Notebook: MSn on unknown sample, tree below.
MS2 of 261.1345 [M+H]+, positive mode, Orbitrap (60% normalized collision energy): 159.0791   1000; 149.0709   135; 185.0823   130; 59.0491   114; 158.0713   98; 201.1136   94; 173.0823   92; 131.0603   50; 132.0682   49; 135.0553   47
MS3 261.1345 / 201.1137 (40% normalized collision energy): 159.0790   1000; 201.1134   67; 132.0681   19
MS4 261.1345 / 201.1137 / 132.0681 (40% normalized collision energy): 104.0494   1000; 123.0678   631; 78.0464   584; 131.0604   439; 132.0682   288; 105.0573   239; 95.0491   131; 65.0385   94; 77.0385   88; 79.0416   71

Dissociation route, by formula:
C13H17N4O2+, minus C2H4O2 gives C11H13N4+, minus C3H5N2 gives C8H8N2+
Which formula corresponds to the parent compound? C13H16N4O2. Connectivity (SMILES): c1(-n2ccnc2)cc(CNC(=O)C(C)OC)ccn1.
